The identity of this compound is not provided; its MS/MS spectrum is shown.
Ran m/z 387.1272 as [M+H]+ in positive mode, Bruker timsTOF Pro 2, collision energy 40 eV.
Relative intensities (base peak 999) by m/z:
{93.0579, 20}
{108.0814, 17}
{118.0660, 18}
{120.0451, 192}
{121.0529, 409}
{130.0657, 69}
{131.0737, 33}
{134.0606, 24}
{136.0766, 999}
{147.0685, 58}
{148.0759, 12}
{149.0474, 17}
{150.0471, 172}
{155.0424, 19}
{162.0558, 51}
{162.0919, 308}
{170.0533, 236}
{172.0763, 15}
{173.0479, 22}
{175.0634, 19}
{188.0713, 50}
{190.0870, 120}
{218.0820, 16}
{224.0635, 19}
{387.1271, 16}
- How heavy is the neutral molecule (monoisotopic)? 386.1190
- For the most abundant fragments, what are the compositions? 170.0533 C7H6F2N3+, 162.0919 C10H12NO+
- State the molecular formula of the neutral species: C19H16F2N4O3
- Candidate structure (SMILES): COc1ccccc1N1CC(c2nc(-c3ccc(C(F)F)nc3)no2)CC1=O
- What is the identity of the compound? 4-{3-[6-(difluoromethyl)pyridin-3-yl]-1,2,4-oxadiazol-5-yl}-1-(2-methoxyphenyl)pyrrolidin-2-one
